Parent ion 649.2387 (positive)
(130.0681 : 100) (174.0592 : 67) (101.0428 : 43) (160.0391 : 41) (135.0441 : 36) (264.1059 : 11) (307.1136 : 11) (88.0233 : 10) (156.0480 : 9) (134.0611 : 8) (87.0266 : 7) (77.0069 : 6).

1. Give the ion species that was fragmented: [2M+H]+
2. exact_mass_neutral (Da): 324.1144
3. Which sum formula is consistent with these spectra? C15H20N2O4S
4. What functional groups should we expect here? carboxylic acid; urea; benzene ring
5. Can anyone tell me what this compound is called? 3-{[(6-methyl-1-oxo-1lambda4,4-thiazepane-4-carbonyl)amino]methyl}benzoic acid
6. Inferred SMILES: CC1CN(C(=O)NCc2cccc(C(=O)O)c2)CCS(=O)C1
7. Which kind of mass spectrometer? Bruker timsTOF Pro 2
8. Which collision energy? 60 eV
9. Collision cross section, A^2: 228.7
